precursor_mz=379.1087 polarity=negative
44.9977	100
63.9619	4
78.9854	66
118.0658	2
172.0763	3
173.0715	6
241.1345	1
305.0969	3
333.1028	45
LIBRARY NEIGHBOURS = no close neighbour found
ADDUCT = [M+HCOO]-
FORMULA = C15H18N4O3S
PRECURSOR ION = C16H19N4O5S-
SMILES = CS(=O)(=O)C1CCN(C(=O)Cn2cc(-c3ccccc3)nn2)C1
NAME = 1-(3-methanesulfonylpyrrolidin-1-yl)-2-(4-phenyl-1H-1,2,3-triazol-1-yl)ethan-1-one
INSTRUMENT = Orbitrap ID-X
COLLISION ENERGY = NCE 20
